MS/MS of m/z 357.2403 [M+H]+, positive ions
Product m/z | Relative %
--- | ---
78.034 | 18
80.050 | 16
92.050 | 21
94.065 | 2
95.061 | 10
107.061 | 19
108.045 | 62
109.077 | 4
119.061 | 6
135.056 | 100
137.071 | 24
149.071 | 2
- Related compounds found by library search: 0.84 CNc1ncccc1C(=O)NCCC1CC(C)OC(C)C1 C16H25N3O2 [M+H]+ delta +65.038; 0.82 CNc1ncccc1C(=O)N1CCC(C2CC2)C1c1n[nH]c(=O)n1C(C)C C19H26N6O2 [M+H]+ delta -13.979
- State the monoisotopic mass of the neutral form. 356.2325
- Formula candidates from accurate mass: C11H30ClFN10 (+0.8 ppm), C19H28N6O (+1.6 ppm), C16H34F2N2O2S (+5.9 ppm); 27 CHNOPSFCl formulas within 10 ppm
- Assigned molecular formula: C19H28N6O
- Product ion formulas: 137.071 C7H9N2O+, 135.056 C7H7N2O+, 108.045 C6H6NO+, 107.061 C6H7N2+, 92.050 C6H6N+
- What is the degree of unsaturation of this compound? 9
- Candidate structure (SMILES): CNC(=O)c1cccnc1N(C)CC1CCCN(C)C1c1cnn(C)c1
- Instrument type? Bruker timsTOF Pro 2
- Collision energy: 60 eV
- CCS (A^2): 182.5
